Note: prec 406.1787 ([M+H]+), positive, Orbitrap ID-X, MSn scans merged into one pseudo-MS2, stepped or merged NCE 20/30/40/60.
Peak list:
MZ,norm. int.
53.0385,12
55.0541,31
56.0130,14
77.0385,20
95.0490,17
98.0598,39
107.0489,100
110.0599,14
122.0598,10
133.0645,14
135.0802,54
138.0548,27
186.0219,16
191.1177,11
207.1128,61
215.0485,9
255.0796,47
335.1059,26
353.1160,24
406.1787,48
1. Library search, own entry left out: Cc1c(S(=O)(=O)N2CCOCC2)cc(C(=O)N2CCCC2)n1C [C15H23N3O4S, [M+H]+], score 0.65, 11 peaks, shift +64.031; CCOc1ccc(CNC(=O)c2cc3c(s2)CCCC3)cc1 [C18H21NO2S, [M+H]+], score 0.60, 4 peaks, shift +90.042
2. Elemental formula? C20H27N3O4S
3. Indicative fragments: 107.0489 = hydroxybenzyl; 77.0385 = phenyl
4. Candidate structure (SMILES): CCOc1ccc(CNS(=O)(=O)c2cc(C(=O)N3CCCC3)n(C)c2C)cc1
5. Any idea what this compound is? N-[(4-ETHOXYPHENYL)METHYL]-1,2-DIMETHYL-5-(PYRROLIDINE-1-CARBONYL)-1H-PYRROLE-3-SULFONAMIDE
